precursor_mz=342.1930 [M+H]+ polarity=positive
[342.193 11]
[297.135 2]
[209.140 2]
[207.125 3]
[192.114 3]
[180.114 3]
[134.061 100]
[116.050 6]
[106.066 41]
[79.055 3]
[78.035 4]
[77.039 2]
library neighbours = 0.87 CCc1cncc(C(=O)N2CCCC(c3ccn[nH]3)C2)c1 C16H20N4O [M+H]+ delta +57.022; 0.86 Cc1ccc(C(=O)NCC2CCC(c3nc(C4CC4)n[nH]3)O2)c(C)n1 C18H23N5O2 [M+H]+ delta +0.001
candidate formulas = C15H32FNO2S2 (-0.4 ppm), C13H26F3N5S (-1.1 ppm), C18H23N5O2 (+1.6 ppm), C11H28N5O5P (+8.6 ppm), C16H22F3N5 (+8.8 ppm); 32 CHNOPSFCl formulas within 10 ppm
formula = C18H23N5O2
fragments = 207.125 C10H15N4O+, 134.061 C8H8NO+, 116.050 C8H6N+, 106.066 C7H8N+, 78.035 C5H4N+
smiles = c1(CC)cnccc1C(=O)N1CCC(c2cc(O)nc(N(C)C)n2)C1
instrument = Bruker timsTOF Pro 2
collision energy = 40 eV
ccs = 179.5
